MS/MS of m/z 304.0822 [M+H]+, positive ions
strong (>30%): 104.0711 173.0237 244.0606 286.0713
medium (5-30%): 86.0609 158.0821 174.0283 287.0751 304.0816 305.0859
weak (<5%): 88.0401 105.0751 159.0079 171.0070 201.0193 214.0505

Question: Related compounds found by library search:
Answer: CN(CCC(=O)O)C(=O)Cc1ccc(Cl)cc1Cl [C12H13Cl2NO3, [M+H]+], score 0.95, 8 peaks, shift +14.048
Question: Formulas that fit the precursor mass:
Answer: C13H15F2NO3S (+2.8 ppm), C8H11ClFN9O (-3.3 ppm), C8H16ClF2N5OS (+5.6 ppm), C9H22NO4PS2 (+7.1 ppm), C8H18NO9P (+9.9 ppm); 47 CHNOPSFCl formulas within 10 ppm
Question: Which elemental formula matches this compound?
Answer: C13H15F2NO3S
Question: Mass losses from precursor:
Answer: H2O (water) to 286.0713; C2H4O2 (acetic acid) to 244.0606
Question: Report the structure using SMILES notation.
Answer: CN(CCC(=O)O)C(=O)CCSc1cc(F)ccc1F
Question: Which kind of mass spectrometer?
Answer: Bruker timsTOF Pro 2
Question: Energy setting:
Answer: 20 eV
Question: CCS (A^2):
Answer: 161.5
